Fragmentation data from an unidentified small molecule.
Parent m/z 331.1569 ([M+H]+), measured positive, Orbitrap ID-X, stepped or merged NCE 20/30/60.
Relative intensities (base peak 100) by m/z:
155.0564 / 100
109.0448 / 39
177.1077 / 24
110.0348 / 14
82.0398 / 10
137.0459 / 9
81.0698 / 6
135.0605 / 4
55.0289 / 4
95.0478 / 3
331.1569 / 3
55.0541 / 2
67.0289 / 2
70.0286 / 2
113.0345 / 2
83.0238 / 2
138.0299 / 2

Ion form [M+H]+; neutral M computed as 331.1569 - 1.0073 = 330.1496.
Mass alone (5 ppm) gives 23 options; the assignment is C17H19FN4O2, error +1.3 ppm, RDBE 10.
The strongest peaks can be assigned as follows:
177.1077 C12H14F+, loss of C5H6N4O2
155.0564 C5H7N4O2+, loss of C12H13F
137.0459 C5H5N4O+, loss of C12H15FO
135.0605 C9H8F+, loss of C8H12N4O2
110.0348 C4H4N3O+, loss of C13H16FNO
109.0448 C7H6F+, loss of C10H14N4O2; fluorobenzyl
95.0478 C4H5N3+, loss of C13H15FNO2
81.0698 C6H9+, loss of C11H11FN4O2
Assign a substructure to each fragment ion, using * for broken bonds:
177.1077 *C1(c2cccc(F)c2)CCCCC1
155.0564 *Nc1ncc(C(=O)NO)cn1
137.0459 *NC(=O)c1cnc(N*)nc1
95.0478 *Nc1ncc(*)cn1
Assigned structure O=C(NO)c1cnc(NC2(c3cccc(F)c3)CCCCC2)nc1; molecular formula C17H19FN4O2.
